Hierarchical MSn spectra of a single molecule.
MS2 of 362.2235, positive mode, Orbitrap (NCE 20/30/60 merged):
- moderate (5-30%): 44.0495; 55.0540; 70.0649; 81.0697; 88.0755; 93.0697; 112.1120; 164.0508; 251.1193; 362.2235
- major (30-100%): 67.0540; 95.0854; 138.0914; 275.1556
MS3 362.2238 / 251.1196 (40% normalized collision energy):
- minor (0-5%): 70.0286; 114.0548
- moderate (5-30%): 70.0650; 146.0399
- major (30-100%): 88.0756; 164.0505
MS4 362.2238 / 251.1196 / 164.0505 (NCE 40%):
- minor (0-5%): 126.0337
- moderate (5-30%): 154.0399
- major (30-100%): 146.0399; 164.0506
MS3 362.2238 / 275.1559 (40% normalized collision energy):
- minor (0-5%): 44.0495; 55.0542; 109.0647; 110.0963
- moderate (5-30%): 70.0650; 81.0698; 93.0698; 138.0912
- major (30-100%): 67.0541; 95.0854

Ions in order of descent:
C20H29FN3O2+, minus C7H13N gives C13H16FN2O2+, minus C4H9NO gives C9H7FNO+
C20H29FN3O2+, minus C4H9NO gives C16H20FN2O+
adduct	[M+H]+
formula	C20H28FN3O2
smiles	O=C(NCC(c1ccccc1F)N1CCOCC1)N1CCC(C2CC2)C1
